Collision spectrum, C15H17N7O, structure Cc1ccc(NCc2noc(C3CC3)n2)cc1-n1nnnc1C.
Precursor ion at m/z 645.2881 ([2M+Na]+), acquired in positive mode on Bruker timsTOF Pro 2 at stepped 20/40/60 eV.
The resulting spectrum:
133.039:3 149.072:3 174.100:3 174.102:6[C10H12N3+] 192.084:3 220.073:3 224.083:2 334.139:100[C15H17N7NaO+]
